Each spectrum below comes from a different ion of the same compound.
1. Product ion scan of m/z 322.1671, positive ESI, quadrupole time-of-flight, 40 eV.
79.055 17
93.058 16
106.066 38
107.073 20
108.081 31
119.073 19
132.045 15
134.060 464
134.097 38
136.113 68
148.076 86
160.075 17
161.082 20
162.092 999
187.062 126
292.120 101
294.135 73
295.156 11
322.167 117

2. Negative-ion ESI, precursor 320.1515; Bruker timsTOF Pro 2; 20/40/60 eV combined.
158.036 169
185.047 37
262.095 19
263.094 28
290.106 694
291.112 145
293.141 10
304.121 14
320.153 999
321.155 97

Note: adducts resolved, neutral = 321.1598 from 322.1671 as [M+H]+, 321.1588 from 320.1515 as [M-H]-.
formula	C18H19N5O
fragments	from the [M-H]- precursor, 290.106 C16H12N5O-, 185.047 C9H5N4O-
smiles	n1cn(-c2cccc(NC(=O)c3ccc(N(C)CC)cc3)c2)cn1
